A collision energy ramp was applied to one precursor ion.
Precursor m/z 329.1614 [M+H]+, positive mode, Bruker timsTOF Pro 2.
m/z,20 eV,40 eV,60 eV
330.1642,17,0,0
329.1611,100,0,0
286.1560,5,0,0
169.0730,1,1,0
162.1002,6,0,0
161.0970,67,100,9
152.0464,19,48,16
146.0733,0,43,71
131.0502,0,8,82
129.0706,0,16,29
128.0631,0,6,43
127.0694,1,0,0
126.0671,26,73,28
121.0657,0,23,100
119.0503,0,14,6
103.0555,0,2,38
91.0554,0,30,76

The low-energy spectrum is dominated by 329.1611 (C17H21N4O3+), the high-energy spectrum by 121.0657 (C8H9O+).
FORMULA: C17H20N4O3
SMILES: COc1ccc(C(NC(=O)Nc2cncnc2OC)C2CC2)cc1
